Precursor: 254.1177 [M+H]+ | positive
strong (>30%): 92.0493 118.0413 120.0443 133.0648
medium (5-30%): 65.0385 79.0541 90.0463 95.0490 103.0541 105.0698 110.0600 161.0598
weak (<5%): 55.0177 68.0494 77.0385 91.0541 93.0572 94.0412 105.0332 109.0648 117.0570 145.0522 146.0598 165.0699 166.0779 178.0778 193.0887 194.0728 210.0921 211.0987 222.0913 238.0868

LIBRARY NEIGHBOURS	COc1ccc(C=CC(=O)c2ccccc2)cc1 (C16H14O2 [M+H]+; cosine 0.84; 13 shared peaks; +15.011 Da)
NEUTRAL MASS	253.1103
CANDIDATE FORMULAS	C8H17ClFN5O (-0.6 ppm), C16H15NO2 (+0.6 ppm), C6H13F2N7O2 (+2.2 ppm), C13H16FNO3 (-3.9 ppm), C11H16ClN5 (+4.0 ppm); 10 CHNOPSFCl formulas within 5 ppm
FORMULA	C16H15NO2
FRAGMENTS	161.0598 C10H9O2+; 133.0648 C9H9O+; 120.0443 C7H6NO+; 118.0413 C8H6O+; 103.0541 C8H7+; 92.0493 C6H6N+; 79.0541 C6H7+; 65.0385 C5H5+
GROUPS	ketone, methoxy, aniline nitrogen, benzene ring
SMILES	COc1ccc(C=CC(=O)c2ccc(N)cc2)cc1
INSTRUMENT	Orbitrap ID-X
COLLISION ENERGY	NCE 60
